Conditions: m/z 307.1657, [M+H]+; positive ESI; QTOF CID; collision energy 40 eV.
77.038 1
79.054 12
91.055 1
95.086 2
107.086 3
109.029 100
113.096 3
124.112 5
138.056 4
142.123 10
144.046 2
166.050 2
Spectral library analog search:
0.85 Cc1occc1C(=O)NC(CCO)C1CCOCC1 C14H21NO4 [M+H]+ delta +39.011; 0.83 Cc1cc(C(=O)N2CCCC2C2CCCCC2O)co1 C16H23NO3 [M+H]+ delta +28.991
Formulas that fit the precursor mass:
C16H22N2O4 (+1.5 ppm), C9H19F5N6 (-2.3 ppm), C10H23N6O3P (+4.9 ppm), C7H21F3N8S (+7.3 ppm), C14H21F3N2O2 (+9.5 ppm); 24 CHNOPSFCl formulas within 10 ppm
Predicted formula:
C16H22N2O4
Write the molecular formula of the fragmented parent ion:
C16H23N2O4+
Label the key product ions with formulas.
142.123 C8H16NO+, 138.056 C7H8NO2+, 124.112 C8H14N+, 109.029 C6H5O2+, 107.086 C8H11+, 79.054 C6H7+
Inferred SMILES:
C(NC(=O)c1ccoc1C)C(=O)N1CCC(O)C12CCCC2
